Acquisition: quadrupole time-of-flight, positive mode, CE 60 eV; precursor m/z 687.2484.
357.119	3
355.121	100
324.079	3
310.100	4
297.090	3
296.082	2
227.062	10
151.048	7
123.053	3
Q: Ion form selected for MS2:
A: [2M+Na]+
Q: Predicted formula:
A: C16H20N4O2S
Q: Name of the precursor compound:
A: 2-{methyl[({5-[(3-methylphenyl)methyl]-1,3-thiazol-2-yl}carbamoyl)methyl]amino}acetamide
Q: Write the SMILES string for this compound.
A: Cc1cccc(Cc2cnc(NC(=O)CN(C)CC(N)=O)s2)c1
